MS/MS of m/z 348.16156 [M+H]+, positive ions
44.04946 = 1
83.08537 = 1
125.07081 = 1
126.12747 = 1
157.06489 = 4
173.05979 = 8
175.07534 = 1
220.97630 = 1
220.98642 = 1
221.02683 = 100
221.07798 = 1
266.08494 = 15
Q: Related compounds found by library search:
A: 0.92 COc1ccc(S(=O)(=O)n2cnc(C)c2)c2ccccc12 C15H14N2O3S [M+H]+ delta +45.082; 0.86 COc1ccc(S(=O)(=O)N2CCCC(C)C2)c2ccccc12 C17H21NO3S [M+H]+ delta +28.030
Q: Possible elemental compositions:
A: C11H21N7O6 (-3.0 ppm), C19H25NO3S (-3.5 ppm), C15H27ClN3O2P (+3.9 ppm), C9H20F3N7O4 (+4.0 ppm); 27 CHNOPSFCl formulas within 5 ppm
Q: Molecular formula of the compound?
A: C19H25NO3S
Q: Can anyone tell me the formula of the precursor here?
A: C19H26NO3S+
Q: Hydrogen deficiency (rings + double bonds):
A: 8
Q: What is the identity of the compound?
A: N-cyclohexyl-N-ethyl-4-methoxynaphthalene-1-sulfonamide
Q: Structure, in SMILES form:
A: CCN(C1CCCCC1)S(=O)(=O)c1ccc(OC)c2ccccc12
Q: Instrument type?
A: Orbitrap ID-X
Q: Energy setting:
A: NCE 20
